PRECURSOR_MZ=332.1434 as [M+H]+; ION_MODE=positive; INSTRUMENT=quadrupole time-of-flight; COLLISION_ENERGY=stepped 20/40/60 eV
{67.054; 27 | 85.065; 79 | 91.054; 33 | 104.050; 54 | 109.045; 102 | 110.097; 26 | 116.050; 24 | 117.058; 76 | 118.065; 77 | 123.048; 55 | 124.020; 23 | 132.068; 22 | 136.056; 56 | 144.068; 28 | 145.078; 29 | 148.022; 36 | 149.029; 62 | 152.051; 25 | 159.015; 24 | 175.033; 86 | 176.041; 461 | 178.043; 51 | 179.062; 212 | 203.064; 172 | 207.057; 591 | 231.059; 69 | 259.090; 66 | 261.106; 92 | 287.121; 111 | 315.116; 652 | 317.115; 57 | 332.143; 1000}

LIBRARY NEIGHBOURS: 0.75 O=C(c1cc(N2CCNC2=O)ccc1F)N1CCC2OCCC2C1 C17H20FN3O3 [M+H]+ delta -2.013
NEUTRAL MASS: 331.1354
CANDIDATE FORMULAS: C17H18F5N (+0.6 ppm), C17H21N3O2S (+2.0 ppm), C14H25ClF3NS (+3.9 ppm); 53 CHNOPSFCl formulas within 10 ppm
FORMULA: C17H21N3O2S
PRECURSOR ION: C17H22N3O2S+
SMILES: CC(Sc1ncc(-c2ccccc2)n1CC1CCCO1)C(N)=O
NAME: 2-({1-[(oxolan-2-yl)methyl]-5-phenyl-1H-imidazol-2-yl}sulfanyl)propanamide
